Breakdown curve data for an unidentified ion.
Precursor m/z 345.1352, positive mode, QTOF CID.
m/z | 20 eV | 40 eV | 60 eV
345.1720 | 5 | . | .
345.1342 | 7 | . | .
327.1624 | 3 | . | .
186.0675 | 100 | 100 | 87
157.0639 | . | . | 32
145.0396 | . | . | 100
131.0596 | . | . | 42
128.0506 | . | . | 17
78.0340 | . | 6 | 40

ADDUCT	[M+H-NH3]+
FRAGMENTS	186.0675 C10H8N3O+; 131.0596 C8H7N2+; 128.0506 C9H6N+; 78.0340 C5H4N+
FORMULA	C20H19N5O2
SMILES	Cc1c(C(=O)N2Cc3ccccc3CC2C(N)=O)cnn1-c1ccccn1
